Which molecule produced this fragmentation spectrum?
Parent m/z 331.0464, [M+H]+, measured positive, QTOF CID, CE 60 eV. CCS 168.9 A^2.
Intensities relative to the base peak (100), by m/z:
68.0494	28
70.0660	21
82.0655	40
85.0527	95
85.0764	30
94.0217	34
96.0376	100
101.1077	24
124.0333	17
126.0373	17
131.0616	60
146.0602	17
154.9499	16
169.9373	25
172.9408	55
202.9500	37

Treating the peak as [M+H]+ leaves a neutral of 331.0464 - 1.0073 = 330.0391 Da.
The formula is C13H16BrFN2O2 (+3.7 ppm, RDBE 6).
Main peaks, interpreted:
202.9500 C7H5BrFO+, loss of C6H12N2O
172.9408 C6H3BrF+, loss of C7H14N2O2
96.0376 C6H5F+, loss of C7H12BrN2O2
94.0217 C6H3F+, loss of C7H14BrN2O2
85.0764 C4H9N2+, loss of C9H8BrFO2
85.0527 C4H7NO+, loss of C9H10BrFNO
82.0655 C5H8N+, loss of C8H9BrFNO2
Substructure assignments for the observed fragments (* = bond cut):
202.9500 *COc1ccc(Br)cc1F
172.9408 *c1ccc(Br)cc1F
96.0376 *c1ccc(*)c(F)c1
94.0217 *c1ccc(*)c(F)c1
Solution: 2-(4-bromo-2-fluorophenoxy)-1-(2-methylpiperazin-1-yl)ethan-1-one (C13H16BrFN2O2), SMILES CC1CNCCN1C(=O)COc1ccc(Br)cc1F.
